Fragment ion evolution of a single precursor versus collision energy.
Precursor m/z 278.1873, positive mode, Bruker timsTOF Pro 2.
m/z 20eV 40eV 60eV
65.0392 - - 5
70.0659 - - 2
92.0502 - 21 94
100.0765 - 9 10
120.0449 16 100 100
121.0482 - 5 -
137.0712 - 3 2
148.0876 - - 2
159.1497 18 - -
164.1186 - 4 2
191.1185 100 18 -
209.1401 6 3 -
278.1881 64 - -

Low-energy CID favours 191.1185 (C11H15N2O+), whereas high-energy CID favours 120.0449 (C7H6NO+).
- Ion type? [M+H]+
- Proposed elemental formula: C15H23N3O2
- Write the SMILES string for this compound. CC(CCN1CCOCC1)NC(=O)Cc1cccnc1
